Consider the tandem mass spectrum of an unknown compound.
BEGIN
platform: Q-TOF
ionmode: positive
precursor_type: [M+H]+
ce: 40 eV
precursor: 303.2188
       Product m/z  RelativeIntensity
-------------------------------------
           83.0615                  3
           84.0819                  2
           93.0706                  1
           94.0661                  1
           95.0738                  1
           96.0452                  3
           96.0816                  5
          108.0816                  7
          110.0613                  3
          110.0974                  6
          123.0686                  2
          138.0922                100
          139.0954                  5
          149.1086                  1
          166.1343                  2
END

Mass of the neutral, [M+H]+ basis: 303.2188 - 1.0073 = 302.2115 Da
Mass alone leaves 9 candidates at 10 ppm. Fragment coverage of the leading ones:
C14H27FN4O2 -0.9 ppm, 96%
C15H31N2O2P -2.6 ppm, 96%
C17H26N4O +2.9 ppm, 96%
C10H23FN10 +8.0 ppm, 20%
C14H30N4OS -8.3 ppm, 95%
Parsimony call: C17H26N4O (+2.9 ppm, RDBE 7) beats C14H27FN4O2, which covers the fragments equally but needs more heteroatom kinds.
The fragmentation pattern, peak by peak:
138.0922 C8H12NO+, loss of C9H15N3
110.0974 C7H12N+, loss of C10H15N3O
110.0613 C6H8NO+, loss of C11H19N3
108.0816 C7H10N+, loss of C10H17N3O
96.0816 C6H10N+, loss of C11H17N3O
83.0615 C4H7N2+, loss of C13H20N2O
Parts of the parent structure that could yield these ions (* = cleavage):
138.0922 *Cc1oc(C(C)C)nc1C
96.0816 *CN1CCCCC1*
83.0615 *c1ccnn1C
Formula C17H26N4O - structure Cc1nc(C(C)C)oc1CN1CCCCC1c1ccnn1C.
